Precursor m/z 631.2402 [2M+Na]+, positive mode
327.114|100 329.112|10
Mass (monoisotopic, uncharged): 304.1245. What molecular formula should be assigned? C16H20N2O2S. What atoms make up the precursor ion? C32H40N4NaO4S2+. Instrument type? Bruker timsTOF Pro 2. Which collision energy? 20 eV. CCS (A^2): 239.5.
